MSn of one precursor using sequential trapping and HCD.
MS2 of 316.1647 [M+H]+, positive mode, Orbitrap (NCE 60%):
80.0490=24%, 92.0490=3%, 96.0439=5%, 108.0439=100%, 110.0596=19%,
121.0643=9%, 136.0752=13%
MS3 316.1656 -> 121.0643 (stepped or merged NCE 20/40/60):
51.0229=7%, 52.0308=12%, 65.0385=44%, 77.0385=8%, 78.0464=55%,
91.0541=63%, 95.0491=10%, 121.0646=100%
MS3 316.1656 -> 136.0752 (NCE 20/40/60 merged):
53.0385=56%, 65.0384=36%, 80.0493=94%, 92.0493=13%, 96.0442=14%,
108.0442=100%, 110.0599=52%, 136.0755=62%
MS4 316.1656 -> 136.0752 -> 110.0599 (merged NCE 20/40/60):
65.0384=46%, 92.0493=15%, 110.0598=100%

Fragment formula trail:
C17H22N3O3+ -(C9H13N3O2)-> C8H9O+
C17H22N3O3+ -(C9H12N2O2)-> C8H10NO+ -(C2H2)-> C6H8NO+
formula: C17H21N3O3
smiles: CCOc1ncccc1CNC(=O)NCc1cccc(OC)c1
name: 3-[(2-ETHOXYPYRIDIN-3-YL)METHYL]-1-[(3-METHOXYPHENYL)METHYL]UREA
